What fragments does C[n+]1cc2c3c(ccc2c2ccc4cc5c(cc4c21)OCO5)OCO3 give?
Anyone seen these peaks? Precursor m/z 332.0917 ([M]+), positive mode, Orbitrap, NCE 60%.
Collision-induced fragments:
189.0697 (Intensität 0.17)
216.0805 (Intensität 0.48)
217.0884 (Intensität 0.18)
218.0962 (Intensität 0.62)
244.0753 (Intensität 0.47) = C17H10NO+
246.0910 (Intensität 0.73) = C17H12NO+
247.0988 (Intensität 0.15) = C17H13NO+
261.0779 (Intensität 0.17) = C17H11NO2+
274.0859 (Intensität 1.00) = C18H12NO2+
275.0938 (Intensität 0.16) = C18H13NO2+
304.0965 (Intensität 0.19) = C19H14NO3+
317.0678 (Intensität 0.34) = C19H11NO4+
